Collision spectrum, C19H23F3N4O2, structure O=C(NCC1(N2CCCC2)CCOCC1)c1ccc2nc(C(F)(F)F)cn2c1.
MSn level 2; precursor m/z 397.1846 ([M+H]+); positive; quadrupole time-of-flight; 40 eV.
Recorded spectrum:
{"mz": [72.0816,97.0654,185.0322,213.0276,230.0541,296.1016,308.1015,326.1117], "intensity": [9,26,3,100,5,10,2,10], "ion": ["C4H10N+","C6H9O+","C8H4F3N2+","C9H4F3N2O+","C9H7F3N3O+","C14H13F3N3O+","C15H13F3N3O+","C15H15F3N3O2+"]}
